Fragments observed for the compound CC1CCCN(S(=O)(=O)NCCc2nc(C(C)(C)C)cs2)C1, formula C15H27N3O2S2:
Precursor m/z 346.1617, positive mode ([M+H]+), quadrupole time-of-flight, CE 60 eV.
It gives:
98.0972 4 C6H12N+
99.0267 7
100.1127 9 C6H14N+
112.0221 2 C5H6NS+
113.0427 6
139.0456 3 C7H9NS+
140.0535 47 C7H10NS+
152.0537 9 C8H10NS+
153.0600 13 C8H11NS+
154.0691 11 C8H12NS+
155.0772 100 C8H13NS+
167.0645 8 C8H11N2S+
168.0721 4 C8H12N2S+
168.0851 13 C9H14NS+
183.0961 3 C9H15N2S+
247.0579 3 C9H15N2O2S2+
Collision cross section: 180.0
